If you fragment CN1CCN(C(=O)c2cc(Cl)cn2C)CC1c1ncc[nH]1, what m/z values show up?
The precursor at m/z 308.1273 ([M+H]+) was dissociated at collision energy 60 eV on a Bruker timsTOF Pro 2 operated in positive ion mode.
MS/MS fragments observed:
strong (>30%): 97.0762 [C5H9N2+] 114.0110 [C5H5ClN+] 142.0061 [C6H5ClNO+]
medium (5-30%): 69.0450 [C3H5N2+] 78.0341 [C5H4N+] 86.9996 98.0840 [C5H10N2+]
weak (<5%): 72.9841 82.0527 [C4H6N2+] 83.0606 [C4H7N2+] 100.9790
CCS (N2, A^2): 169.1
